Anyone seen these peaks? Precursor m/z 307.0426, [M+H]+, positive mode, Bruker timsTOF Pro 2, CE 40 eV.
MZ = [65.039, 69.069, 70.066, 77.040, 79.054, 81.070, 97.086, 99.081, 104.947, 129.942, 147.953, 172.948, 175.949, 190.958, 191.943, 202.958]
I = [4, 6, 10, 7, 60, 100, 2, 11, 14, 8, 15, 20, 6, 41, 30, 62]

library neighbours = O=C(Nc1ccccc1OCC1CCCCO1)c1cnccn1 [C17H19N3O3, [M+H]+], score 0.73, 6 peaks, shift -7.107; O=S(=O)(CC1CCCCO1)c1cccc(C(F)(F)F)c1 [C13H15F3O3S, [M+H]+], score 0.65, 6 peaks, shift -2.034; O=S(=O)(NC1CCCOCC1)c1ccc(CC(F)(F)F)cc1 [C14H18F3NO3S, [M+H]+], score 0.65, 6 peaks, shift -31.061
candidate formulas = C10H14N2O5S2 (+3.0 ppm), C11H13ClFN2O3P (+5.5 ppm), C7H16ClN2O7P (-9.9 ppm); 79 CHNOPSFCl formulas within 10 ppm
formula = C10H14N2O5S2
smiles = O=C(O)c1nscc1S(=O)(=O)NCC1CCCOC1
